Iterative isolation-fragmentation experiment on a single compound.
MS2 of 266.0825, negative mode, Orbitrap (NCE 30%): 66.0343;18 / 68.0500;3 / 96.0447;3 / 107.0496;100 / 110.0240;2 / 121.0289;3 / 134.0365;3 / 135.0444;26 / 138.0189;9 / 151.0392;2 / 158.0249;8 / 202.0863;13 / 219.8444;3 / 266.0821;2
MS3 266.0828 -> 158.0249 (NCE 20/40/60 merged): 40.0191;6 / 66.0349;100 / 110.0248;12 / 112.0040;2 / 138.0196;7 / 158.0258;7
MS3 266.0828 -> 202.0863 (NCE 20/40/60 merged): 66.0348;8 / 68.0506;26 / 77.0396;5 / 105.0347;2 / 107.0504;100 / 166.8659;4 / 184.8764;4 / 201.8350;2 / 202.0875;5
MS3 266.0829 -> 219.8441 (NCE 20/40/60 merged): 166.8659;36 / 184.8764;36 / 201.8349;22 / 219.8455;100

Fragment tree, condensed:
C13H13FNO4- -(C4H9FO2)-> C9H4NO2-
C13H13FNO4- -(CHFO2)-> C12H12NO2-
ADDUCT	[M-H]-
FORMULA	C13H14FNO4
SMILES	O=C(O)C1CC(F)CN1C(=O)OCc1ccccc1
